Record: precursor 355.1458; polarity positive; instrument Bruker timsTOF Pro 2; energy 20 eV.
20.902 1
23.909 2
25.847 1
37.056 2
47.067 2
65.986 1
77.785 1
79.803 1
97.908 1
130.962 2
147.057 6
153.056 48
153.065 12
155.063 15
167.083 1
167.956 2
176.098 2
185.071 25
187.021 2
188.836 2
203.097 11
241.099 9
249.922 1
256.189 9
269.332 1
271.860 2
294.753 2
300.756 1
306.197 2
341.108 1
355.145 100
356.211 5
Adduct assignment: [M+H]+. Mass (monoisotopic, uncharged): 354.1380. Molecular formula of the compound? C20H19FN2O3. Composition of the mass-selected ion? C20H20FN2O3+. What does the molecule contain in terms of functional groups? amide, phenol, benzene ring, pyrrolidine, aryl fluoride. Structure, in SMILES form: C1CC(C(=O)N2CCc3c(F)cccc32)N(C(=O)c2ccccc2O)C1. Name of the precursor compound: 2-[2-(4-fluoro-2,3-dihydro-1H-indole-1-carbonyl)pyrrolidine-1-carbonyl]phenol.
